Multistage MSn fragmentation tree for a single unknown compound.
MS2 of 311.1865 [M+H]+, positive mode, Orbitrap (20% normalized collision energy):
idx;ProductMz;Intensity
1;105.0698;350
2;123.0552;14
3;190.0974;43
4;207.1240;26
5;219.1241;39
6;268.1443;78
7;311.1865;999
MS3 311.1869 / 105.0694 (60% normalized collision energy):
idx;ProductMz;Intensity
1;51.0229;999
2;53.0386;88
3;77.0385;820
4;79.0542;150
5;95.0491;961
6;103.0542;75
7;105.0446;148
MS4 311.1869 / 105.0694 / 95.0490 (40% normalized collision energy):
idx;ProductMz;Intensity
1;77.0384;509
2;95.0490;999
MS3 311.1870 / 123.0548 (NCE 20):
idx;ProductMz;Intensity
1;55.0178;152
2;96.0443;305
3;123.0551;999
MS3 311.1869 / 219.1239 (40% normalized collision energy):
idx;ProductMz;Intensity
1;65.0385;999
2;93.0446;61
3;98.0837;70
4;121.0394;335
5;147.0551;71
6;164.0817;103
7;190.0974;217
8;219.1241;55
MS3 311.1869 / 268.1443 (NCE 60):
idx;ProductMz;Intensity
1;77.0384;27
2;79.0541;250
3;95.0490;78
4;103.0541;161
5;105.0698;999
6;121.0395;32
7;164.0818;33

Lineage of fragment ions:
C18H23N4O+, minus C10H14N4O gives C8H9+
C18H23N4O+, minus C12H16N2 gives C6H7N2O+
C18H23N4O+, minus C7H8 gives C11H15N4O+
C18H23N4O+, minus C2H5N gives C16H18N3O+
{"formula": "C18H22N4O", "smiles": "Cc1nnccc1C(=O)N1CCN(CCc2ccccc2)CC1"}
